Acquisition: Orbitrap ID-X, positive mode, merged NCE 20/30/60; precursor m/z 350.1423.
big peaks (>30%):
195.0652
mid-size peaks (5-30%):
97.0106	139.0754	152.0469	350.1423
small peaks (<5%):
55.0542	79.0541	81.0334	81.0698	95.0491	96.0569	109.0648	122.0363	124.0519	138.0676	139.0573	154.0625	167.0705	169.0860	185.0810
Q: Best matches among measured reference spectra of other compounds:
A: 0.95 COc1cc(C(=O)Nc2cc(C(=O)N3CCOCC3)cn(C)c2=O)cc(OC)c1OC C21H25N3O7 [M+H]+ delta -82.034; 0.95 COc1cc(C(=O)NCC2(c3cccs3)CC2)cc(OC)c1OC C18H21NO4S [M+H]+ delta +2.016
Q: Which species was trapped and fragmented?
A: [M+H]+
Q: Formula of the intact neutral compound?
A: C18H23NO4S
Q: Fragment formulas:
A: 195.0652 C10H11O4+; 167.0705 C9H11O3+; 154.0625 C8H10O3+; 152.0469 C8H8O3+; 139.0754 C8H11O2+; 124.0519 C7H8O2+; 109.0648 C7H9O+
Q: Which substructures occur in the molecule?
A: amide, methoxy, benzene ring, thiophene
Q: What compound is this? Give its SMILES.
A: O(C)c1c(OC)cc(C(=O)NCC(C)(C)c2ccsc2)cc1OC
